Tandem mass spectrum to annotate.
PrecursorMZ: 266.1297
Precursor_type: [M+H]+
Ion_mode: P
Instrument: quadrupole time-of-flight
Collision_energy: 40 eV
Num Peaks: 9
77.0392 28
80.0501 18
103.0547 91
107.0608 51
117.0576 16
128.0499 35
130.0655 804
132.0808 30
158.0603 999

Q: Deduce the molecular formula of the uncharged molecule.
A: C16H15N3O
Q: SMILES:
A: Cn1ccc2cc(C(=O)NCc3ccncc3)ccc21
